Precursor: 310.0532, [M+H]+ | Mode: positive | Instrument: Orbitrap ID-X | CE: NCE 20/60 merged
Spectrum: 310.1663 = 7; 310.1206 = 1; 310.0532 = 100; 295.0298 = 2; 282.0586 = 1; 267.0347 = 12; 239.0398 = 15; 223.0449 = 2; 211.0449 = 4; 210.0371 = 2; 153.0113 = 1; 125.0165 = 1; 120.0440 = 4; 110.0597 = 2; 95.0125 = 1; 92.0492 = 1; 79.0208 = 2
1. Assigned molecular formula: C17H11NO3S
2. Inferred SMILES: COc1ccc2oc(=O)c(-c3nc4ccccc4s3)cc2c1
